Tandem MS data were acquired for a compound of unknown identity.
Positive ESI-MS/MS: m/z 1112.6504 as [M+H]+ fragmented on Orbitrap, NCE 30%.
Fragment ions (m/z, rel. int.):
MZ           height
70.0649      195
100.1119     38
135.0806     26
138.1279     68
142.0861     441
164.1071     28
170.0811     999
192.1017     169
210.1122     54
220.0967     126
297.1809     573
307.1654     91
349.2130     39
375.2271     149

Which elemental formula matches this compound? C57H89N7O15. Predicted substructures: lactone; amide; lactam; ketone; alcohol; methoxy; benzene ring. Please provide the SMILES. CCC(C)C1NC(=O)C(NC(=O)C(CC(C)C)N(C)C(=O)C2CCCN2C(=O)C(C)O)C(C)OC(=O)C(Cc2ccc(OC)cc2)N(C)C(=O)C2CCCN2C(=O)C(CC(C)C)NC(=O)C(C)C(=O)C(C(C)C)OC(=O)CC1O. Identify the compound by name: Didemnin B.
